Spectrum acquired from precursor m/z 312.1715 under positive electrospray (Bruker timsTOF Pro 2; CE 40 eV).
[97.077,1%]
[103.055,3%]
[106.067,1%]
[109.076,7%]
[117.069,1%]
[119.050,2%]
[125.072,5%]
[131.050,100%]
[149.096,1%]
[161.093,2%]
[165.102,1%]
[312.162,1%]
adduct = [M+H-H2O]+
neutral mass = 329.1739
formula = C18H23N3O3
fragments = 131.050 C9H7O+, 125.072 C6H9N2O+, 109.076 C6H9N2+
smiles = Cc1noc(CC2(O)CCCN(Cc3ccc4c(c3)CCO4)C2)n1
name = 1-[(2,3-dihydro-1-benzofuran-5-yl)methyl]-3-[(3-methyl-1,2,4-oxadiazol-5-yl)methyl]piperidin-3-ol
